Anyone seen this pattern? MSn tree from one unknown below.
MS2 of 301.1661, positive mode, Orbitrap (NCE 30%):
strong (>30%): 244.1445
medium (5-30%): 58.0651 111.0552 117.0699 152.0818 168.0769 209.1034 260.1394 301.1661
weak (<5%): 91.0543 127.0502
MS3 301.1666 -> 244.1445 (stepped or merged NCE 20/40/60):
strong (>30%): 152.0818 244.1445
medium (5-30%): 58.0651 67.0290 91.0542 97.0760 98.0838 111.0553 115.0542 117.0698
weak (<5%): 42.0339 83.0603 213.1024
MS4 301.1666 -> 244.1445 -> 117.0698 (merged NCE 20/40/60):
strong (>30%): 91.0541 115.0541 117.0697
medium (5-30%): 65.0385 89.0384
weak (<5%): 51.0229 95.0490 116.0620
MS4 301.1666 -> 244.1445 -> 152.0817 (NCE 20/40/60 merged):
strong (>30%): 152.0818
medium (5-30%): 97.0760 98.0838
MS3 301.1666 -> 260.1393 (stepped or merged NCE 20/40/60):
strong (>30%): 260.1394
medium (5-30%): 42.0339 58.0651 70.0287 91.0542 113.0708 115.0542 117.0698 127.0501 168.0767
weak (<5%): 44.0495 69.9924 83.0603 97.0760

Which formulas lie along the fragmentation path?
C16H21N4O2+ -(C2H3NO)-> C14H18N3O+ -(C5H9N3O)-> C9H9+
C16H21N4O2+ -(C2H3NO)-> C14H18N3O+ -(C7H8)-> C7H10N3O+
C16H21N4O2+ -(C2H3N)-> C14H18N3O2+
{"adduct": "[M+H]+", "formula": "C16H20N4O2", "smiles": "C1C(Cc2ccccc2)N(C)CCN1C(=O)c1nonc1C"}
